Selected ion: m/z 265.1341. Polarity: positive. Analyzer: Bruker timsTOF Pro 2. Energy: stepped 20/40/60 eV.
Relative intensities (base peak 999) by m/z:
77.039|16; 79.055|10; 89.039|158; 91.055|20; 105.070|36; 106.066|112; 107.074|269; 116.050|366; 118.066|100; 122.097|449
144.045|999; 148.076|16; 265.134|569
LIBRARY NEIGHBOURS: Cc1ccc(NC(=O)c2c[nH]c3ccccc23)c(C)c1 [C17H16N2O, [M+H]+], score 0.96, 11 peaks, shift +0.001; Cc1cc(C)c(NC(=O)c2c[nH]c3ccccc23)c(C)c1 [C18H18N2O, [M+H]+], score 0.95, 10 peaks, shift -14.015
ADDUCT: [M+H]+
CANDIDATE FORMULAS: C17H16N2O (+2.1 ppm), C16H21ClO (-4.8 ppm), C11H18F2N2O3 (-6.5 ppm), C12H16F4N2 (+7.1 ppm), C13H22ClFO2 (-9.1 ppm); 14 CHNOPSFCl formulas within 10 ppm
FORMULA: C17H16N2O
FRAGMENTS: 144.045 C9H6NO+, 122.097 C8H12N+, 116.050 C8H6N+, 107.074 C7H9N+, 89.039 C7H5+
SMILES: Cc1cccc(C)c1NC(=O)c1c[nH]c2ccccc12
